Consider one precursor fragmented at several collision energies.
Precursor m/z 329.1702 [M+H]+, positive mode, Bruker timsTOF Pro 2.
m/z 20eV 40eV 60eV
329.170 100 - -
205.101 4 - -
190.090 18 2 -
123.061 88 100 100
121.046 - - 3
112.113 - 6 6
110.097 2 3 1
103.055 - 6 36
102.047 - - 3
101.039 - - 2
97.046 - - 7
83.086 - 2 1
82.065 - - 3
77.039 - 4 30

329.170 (C16H26FN2O2S+) rules the low-energy spectrum, and 123.061 (C8H8F+) rules the high-energy one.
Give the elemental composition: C16H25FN2O2S
Can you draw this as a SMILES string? CCC1CN(S(C)(=O)=O)CCC1NCc1ccc(C)c(F)c1
